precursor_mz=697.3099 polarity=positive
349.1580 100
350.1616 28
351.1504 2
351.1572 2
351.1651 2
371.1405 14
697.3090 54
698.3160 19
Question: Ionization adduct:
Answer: [2M+H]+
Question: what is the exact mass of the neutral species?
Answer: 348.1508
Question: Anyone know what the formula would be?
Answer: C18H24N2O3S
Question: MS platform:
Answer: Bruker timsTOF Pro 2
Question: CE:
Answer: 20 eV
Question: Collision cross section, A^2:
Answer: 256.9
